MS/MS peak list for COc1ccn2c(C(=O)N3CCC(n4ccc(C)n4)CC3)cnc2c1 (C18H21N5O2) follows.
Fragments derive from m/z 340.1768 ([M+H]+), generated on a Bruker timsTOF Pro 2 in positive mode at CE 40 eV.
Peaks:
strong (>30%): 175.051 [C9H7N2O2+] 204.077 [C10H10N3O2+]
medium (5-30%): 147.056 [C8H7N2O+] 149.072 [C8H9N2O+] 192.114 [C10H14N3O+] 258.124 [C14H16N3O2+]
weak (<5%): 83.062 [C4H7N2+] 95.061 [C5H7N2+] 108.045 [C6H6NO+] 134.048 177.066 [C9H9N2O2+] 340.178 [C18H22N5O2+]
